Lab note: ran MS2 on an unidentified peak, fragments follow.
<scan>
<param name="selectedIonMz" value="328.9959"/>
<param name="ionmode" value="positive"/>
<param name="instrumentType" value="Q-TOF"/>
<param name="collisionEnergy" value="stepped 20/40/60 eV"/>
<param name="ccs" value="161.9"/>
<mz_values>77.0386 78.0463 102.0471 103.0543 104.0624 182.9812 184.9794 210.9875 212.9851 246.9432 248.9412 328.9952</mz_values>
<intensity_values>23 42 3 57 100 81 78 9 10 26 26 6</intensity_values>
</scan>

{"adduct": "[M+H]+", "precursor_ion": "C12H14BrN2O2S+", "diagnostic_ions": "77.0386 = phenyl", "formula": "C12H13BrN2O2S", "rdbe": "7", "smiles": "Cc1ccn(S(=O)(=O)c2cc(C)c(Br)cc2C)n1"}
